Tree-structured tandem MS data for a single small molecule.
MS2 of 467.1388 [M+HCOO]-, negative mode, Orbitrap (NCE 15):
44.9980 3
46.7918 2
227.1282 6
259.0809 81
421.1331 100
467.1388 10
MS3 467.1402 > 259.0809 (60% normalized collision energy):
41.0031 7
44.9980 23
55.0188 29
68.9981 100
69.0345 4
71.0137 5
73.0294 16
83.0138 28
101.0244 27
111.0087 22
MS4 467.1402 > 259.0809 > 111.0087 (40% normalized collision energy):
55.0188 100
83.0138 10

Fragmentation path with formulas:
C18H27O14- -(C7H12O7)-> C11H15O7- -(C6H12O4)-> C5H3O3-
What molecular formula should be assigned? C17H26O12
Ontology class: Lipids and lipid-like molecules > Prenol lipids > Terpene glycosides
Canonical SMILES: COC(=O)C1=COC(OC2OC(CO)C(O)C(O)C2O)C2C1C(O)C(O)C2(C)O
Proposed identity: Lamalbid
